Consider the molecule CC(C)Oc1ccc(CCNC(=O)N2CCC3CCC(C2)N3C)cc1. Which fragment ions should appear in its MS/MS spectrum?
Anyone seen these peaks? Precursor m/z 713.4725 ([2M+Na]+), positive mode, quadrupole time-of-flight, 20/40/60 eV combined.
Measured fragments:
strong (>30%): 368.2309 [C20H31N3NaO2+]
medium (5-30%): 163.1209 [C8H16N2Na+] 228.0988 [C12H15NNaO2+]
